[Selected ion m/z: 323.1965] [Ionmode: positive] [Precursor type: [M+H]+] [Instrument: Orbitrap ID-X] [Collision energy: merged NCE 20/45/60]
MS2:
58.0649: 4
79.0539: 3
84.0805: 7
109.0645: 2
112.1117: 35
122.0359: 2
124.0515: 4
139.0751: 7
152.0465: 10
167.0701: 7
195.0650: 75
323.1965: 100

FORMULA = C17H26N2O4
SMILES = CCN1CCCC1CNC(=O)c1cc(OC)c(OC)c(OC)c1
